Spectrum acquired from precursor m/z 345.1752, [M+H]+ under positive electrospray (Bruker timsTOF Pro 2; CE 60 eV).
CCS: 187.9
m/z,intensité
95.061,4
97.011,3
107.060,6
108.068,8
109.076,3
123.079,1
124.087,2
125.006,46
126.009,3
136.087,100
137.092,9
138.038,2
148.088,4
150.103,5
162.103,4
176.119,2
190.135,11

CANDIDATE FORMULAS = C18H24N4OS (+2.4 ppm), C20H25ClN2O (+6.9 ppm), C10H23ClF2N8O (+8.1 ppm); 49 CHNOPSFCl formulas within 10 ppm
FORMULA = C18H24N4OS
SMILES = Cc1cc(N2CCC(N(C)C(=O)c3sccc3C)CC2)nc(C)n1
NAME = N-[1-(2,6-dimethylpyrimidin-4-yl)piperidin-4-yl]-N,3-dimethylthiophene-2-carboxamide
